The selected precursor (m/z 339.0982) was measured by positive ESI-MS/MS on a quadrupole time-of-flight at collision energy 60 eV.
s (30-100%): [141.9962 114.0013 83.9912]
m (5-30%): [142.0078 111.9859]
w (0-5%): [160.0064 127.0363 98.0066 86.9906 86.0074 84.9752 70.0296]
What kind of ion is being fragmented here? [M+H]+. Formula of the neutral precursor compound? C16H16F2N2O2S. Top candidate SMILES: O=C(c1csc(CO)n1)N1CCC(c2ccc(F)c(F)c2)CC1.
